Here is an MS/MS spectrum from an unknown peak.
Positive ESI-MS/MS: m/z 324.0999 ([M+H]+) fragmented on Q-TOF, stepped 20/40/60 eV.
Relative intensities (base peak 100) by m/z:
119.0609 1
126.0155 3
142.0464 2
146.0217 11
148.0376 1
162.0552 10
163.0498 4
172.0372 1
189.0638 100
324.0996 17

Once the [M+H]+ adduct is accounted for, M = 324.0999 - 1.0073 = 323.0926 Da.
64 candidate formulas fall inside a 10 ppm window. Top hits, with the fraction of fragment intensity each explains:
C15H10FN7O -1.4 ppm, 100%
C14H14FN3O5 +2.7 ppm, 100%
C12H16F3N3O2S +3.4 ppm, 100%
C10H13N9O2S +4.1 ppm, 100%
Equal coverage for C12H16F3N3O2S and C15H10FN7O in the MS/MS; the formula we report is C12H16F3N3O2S (+3.4 ppm, RDBE 5).
Working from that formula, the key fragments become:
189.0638 C8H8F3N2+, loss of C4H9NO2S
146.0217 C6H3F3N+, loss of C6H14N2O2S
The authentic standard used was 4-(2-{[5-(trifluoromethyl)pyridin-2-yl]amino}ethyl)-1lambda6-thiomorpholine-1,1-dione, C12H16F3N3O2S, SMILES O=S1(=O)CCN(CCNc2ccc(C(F)(F)F)cn2)CC1.
